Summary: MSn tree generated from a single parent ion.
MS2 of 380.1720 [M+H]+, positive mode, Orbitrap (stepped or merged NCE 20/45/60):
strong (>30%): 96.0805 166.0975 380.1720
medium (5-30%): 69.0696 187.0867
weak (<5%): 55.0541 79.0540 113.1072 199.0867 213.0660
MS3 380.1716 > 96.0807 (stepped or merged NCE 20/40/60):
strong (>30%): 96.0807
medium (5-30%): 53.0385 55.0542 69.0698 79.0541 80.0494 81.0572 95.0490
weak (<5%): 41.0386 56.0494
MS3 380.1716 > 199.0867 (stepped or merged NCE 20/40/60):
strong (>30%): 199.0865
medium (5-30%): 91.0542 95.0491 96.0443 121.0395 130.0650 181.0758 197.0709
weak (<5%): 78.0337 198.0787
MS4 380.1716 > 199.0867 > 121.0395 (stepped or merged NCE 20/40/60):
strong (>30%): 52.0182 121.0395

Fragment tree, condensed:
C20H22N5O3+ -(C8H11N3O2)-> C12H11N2O+ -(C6H6)-> C6H5N2O+
- Write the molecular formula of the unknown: C20H21N5O3
- SMILES: O=C(Cn1nc2n(c1=O)CCCCC2)Nc1cnccc1Oc1ccccc1
